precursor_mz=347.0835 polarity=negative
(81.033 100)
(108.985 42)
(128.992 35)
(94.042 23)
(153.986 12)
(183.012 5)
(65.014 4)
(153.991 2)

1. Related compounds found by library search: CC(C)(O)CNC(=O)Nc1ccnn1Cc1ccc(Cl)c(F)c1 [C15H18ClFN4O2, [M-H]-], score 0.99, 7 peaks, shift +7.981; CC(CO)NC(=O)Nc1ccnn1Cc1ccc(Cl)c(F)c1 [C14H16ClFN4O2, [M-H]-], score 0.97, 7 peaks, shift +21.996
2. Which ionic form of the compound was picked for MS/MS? [M-H]-
3. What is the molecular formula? C15H14ClFN6O
4. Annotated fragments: 128.992 C6H3ClF-, 108.985 C6H2Cl-, 65.014 C3HN2-
5. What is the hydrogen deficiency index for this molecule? 11
6. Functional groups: urea; benzene ring; pyrazole; aryl fluoride; aryl chloride
7. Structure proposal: Cn1cc(NC(=O)Nc2ccnn2Cc2ccc(Cl)c(F)c2)cn1
8. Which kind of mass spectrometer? Bruker timsTOF Pro 2
9. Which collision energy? 60 eV
10. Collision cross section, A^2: 183.6
